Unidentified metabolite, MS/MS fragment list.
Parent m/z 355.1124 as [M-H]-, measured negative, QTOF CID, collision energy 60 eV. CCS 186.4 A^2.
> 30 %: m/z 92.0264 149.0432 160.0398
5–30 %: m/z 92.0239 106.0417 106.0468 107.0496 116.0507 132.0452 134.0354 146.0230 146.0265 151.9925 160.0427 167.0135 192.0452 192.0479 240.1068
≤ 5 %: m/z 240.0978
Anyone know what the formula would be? C19H20N2O3S. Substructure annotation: amide, methoxy, thioether, benzene ring. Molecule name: N-benzyl-3-(4-methoxybenzoyl)-1,3-thiazolidine-4-carboxamide. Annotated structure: COc1ccc(C(=O)N2CSCC2C(=O)NCc2ccccc2)cc1.
